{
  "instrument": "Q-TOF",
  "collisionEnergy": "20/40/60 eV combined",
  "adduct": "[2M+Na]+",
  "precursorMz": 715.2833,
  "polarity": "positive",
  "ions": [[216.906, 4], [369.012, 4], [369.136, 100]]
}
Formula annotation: C17H22N4O2S
